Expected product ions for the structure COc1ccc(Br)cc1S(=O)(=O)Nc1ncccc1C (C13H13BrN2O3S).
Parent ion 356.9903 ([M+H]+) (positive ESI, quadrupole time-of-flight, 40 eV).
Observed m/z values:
77.038(7) [C6H5+], 78.046(17) [C6H6+], 80.050(9) [C5H6N+], 81.057(7), 94.042(5), 106.041(5) [C7H6O+], 107.061(7) [C6H7N2+], 108.068(100) [C6H8N2+], 154.950(16) [C6H4Br+], 156.965(6) [C6H6Br+]
CCS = 167.9
